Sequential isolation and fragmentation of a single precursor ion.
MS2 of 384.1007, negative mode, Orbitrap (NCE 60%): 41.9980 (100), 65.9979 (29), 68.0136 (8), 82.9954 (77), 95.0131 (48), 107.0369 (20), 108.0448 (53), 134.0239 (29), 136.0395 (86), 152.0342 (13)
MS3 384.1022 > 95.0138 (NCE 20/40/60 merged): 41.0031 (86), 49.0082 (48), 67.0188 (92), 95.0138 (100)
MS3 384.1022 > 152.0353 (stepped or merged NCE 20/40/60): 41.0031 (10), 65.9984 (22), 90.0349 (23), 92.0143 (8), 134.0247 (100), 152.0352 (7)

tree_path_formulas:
C19H18N3O4S- -(C12H12N2OS)-> C7H6NO3-
{"adduct": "[M-H]-", "formula": "C19H19N3O4S", "smiles": "c1(C(=O)NC2CC3CC2N(C(=O)Nc2ccc4c(c2)OCO4)C3)cccs1"}
